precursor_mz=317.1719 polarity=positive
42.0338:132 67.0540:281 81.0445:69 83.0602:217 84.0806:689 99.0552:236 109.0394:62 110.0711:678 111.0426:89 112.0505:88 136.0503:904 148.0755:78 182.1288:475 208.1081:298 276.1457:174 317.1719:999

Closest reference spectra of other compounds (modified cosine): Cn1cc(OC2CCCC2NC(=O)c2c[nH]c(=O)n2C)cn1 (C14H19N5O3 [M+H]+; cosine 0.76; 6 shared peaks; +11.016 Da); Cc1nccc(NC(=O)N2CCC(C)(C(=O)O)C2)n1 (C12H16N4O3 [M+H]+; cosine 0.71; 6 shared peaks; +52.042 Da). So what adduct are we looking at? [M+H]+. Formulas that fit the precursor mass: C15H20N6O2 (-0.5 ppm), C17H23F3O2 (-1.2 ppm), C14H24F4O3 (-4.9 ppm); 15 CHNOPSFCl formulas within 5 ppm. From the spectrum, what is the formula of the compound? C15H20N6O2. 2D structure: Cc1ncc(NC(=O)NC2CCCC2Oc2cnn(C)c2)cn1. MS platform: Orbitrap ID-X, MSn scans merged into one pseudo-MS2. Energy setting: NCE 15/20/30/40/60 merged.
